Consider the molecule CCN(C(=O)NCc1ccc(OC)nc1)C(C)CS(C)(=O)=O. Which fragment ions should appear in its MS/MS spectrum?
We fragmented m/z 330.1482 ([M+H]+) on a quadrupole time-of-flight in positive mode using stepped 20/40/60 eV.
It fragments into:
(165.0664,100)
(166.0877,87)
(122.0603,71)
(330.1489,37)
(133.0399,20)
(108.0448,18)
(72.0811,11)
(150.0430,7)
(105.0451,6)
(94.0655,6)
(86.0966,5)
(95.0165,4)
(168.0860,4)
